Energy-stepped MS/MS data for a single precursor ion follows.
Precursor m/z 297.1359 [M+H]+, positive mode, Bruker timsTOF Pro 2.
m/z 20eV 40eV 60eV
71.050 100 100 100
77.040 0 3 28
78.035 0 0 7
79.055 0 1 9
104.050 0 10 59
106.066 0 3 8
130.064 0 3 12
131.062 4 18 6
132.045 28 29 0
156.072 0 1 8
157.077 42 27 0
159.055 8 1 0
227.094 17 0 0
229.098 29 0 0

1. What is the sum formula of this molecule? C16H16N4O2
2. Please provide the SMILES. c1ccc(C(c2nc(C3CCCO3)no2)n2cccn2)cc1
